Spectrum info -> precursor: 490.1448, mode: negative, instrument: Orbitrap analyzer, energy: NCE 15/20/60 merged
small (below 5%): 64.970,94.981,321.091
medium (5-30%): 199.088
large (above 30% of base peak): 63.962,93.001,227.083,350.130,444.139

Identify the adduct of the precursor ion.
[M+HCOO]-
Which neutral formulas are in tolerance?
C25H20F5NO (+0.2 ppm), C22H24FN3O4S (-1.3 ppm), C28H19F4N (+2.8 ppm), C21H27F3NO2PS (+3.1 ppm), C14H24Cl2F3N9 (-4.0 ppm); 116 CHNOPSFCl formulas within 5 ppm
What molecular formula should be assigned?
C22H24FN3O4S
Best-matching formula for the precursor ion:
C23H25FN3O6S-
RDBE:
12
Deduced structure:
C1CCc2cc(NC(=O)C3CC(=O)N(c4ccc(F)cc4)C3)ccc2N1S(=O)(=O)CC
